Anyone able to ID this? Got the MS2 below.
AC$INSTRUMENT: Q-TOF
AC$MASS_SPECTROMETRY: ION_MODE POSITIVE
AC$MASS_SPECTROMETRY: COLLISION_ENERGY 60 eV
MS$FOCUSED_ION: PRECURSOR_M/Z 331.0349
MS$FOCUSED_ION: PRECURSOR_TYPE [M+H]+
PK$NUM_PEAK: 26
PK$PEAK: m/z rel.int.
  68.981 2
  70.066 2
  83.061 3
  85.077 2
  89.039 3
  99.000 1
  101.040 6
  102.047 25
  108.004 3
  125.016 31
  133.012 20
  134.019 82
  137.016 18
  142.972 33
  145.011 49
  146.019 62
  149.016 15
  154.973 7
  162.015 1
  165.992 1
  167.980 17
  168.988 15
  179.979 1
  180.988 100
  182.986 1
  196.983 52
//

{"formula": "C13H15ClN2O2S2", "smiles": "Cc1sc2ccc(Cl)cc2c1S(=O)(=O)NC1CCNC1"}
